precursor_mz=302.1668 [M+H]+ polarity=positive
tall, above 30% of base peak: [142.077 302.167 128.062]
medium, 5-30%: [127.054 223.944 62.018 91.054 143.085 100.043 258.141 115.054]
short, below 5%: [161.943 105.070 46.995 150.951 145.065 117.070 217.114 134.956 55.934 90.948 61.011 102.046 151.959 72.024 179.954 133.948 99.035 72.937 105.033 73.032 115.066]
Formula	C17H20FN3O
Fragments	143.085 C11H11+; 142.077 C6H9FN3+; 128.062 C5H7FN3+; 127.054 C10H7+; 91.054 C7H7+
Smiles	C(C)c1ncnc(NCC2(c3ccccc3)CC(O)C2)c1F
Instrument	Orbitrap ID-X, MSn scans merged into one pseudo-MS2
Collision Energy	stepped or merged NCE 20/30/40/45/60
